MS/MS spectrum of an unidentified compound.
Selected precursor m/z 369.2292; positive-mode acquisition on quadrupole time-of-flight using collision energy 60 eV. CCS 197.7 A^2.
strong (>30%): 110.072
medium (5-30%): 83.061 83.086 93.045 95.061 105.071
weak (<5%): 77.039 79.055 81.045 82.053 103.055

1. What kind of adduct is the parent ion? [M+H]+
2. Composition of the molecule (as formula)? C21H28N4O2
3. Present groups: amide; benzene ring; imidazole
4. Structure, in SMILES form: Cc1ccc(CNC(=O)C(Cc2c[nH]cn2)NC(=O)C2CCCCC2)cc1
